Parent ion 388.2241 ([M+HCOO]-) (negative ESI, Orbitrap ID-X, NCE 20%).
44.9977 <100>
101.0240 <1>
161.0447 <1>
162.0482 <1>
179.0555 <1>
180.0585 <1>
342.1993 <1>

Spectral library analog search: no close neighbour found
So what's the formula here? C20H29N3O2
Ring/double-bond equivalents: 8
Which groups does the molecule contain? amide, urea, benzene ring, piperidine
Identify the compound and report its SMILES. c1ccc2c(c1)C(CNC(=O)NCCC(=O)N1CCCCC1)CCC2
